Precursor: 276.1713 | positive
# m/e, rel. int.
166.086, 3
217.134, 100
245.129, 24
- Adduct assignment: [M+H]+
- Possible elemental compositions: C8H21N9S (-0.1 ppm), C12H22FN3O3 (-1.8 ppm), C15H21N3O2 (+2.3 ppm), C14H26ClNO2 (-4.3 ppm); 5 CHNOPSFCl formulas within 5 ppm
- Formula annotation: C15H21N3O2
- Annotation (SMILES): CNC(=O)C1CCCN1C(=O)c1ccc(C(C)C)cn1
- Instrument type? Orbitrap ID-X
- Energy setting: 20% (normalized)
